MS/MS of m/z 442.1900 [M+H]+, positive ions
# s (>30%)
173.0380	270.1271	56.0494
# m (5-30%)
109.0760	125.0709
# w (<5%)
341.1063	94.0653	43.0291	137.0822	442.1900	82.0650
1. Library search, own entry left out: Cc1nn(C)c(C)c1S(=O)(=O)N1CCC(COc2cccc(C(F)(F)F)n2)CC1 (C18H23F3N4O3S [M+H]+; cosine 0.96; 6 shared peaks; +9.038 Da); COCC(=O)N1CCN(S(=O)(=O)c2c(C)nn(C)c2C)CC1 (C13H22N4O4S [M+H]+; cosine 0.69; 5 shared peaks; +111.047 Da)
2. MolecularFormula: C22H27N5O3S
3. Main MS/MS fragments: 270.1271 C12H20N3O2S+, 173.0380 C6H9N2O2S+, 109.0760 C6H9N2+, 94.0653 C6H8N+, 56.0494 C3H6N+
4. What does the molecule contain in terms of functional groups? sulfonamide, benzene ring, piperidine, pyrazole, pyrimidine
5. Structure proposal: Cc1nn(C)c(C)c1S(=O)(=O)N1CCC(COc2cc(-c3ccccc3)ncn2)CC1
6. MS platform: Orbitrap ID-X, MSn scans merged into one pseudo-MS2
7. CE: stepped or merged NCE 15/20/30/40/60
